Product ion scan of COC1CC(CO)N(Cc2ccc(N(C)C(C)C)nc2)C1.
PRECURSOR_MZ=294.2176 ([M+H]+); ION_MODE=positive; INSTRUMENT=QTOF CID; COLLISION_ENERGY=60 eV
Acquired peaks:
high, above 30% of base peak: m/z 121.0768, 109.0759, 93.0580, 82.0657, 92.0501, 94.0660, 107.0603, 123.0930
